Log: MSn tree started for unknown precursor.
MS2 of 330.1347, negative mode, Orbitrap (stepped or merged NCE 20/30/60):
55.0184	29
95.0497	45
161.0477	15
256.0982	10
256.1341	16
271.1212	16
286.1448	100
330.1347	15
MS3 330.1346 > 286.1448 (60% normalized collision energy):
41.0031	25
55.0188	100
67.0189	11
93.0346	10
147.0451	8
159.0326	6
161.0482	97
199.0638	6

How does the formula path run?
C18H20NO5- -(CO2)-> C17H20NO3-
Ion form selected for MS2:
[M-H]-
Q: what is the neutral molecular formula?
C18H21NO5
Proposed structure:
COc1cc2c(cc1OC)CN(C(C)c1ccc(C(=O)O)o1)CC2
Name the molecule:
5-[1-(6,7-dimethoxy-1,2,3,4-tetrahydroisoquinolin-2-yl)ethyl]furan-2-carboxylic acid
